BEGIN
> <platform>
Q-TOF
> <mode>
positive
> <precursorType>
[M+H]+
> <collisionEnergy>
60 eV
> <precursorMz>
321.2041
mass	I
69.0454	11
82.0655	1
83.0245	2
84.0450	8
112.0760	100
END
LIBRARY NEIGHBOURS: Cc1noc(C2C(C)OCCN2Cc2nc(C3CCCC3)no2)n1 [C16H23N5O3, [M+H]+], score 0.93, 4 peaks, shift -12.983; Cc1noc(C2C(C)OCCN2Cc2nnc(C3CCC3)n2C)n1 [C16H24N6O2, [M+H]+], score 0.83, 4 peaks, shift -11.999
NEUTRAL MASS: 320.1961
FORMULA: C15H24N6O2
FRAGMENTS: 112.0760 C6H10NO+, 84.0450 C4H6NO+, 69.0454 C3H5N2+
RDBE: 7
GROUPS: tertiary amine; morpholine
SMILES: c1(C2C(C)OCCN2Cc2ncnn2CC(C)C)nc(C)no1
